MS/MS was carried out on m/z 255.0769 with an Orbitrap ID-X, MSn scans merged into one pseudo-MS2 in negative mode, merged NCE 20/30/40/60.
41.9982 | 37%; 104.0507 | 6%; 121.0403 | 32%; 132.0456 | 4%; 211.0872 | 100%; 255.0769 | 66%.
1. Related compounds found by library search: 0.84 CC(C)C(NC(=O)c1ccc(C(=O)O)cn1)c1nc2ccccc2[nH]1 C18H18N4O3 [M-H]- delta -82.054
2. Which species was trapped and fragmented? [M-H]-
3. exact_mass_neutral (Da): 256.0848
4. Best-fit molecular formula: C14H12N2O3
5. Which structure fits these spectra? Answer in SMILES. C(NC(=O)c1ccccn1)c1cccc(C(=O)O)c1
